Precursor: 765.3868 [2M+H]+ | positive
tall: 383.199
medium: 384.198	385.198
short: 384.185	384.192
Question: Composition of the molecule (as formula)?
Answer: C22H26N2O4
Question: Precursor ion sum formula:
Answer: C44H53N4O8+
Question: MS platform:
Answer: Bruker timsTOF Pro 2
Question: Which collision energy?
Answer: 20 eV
Question: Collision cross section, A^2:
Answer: 287.7
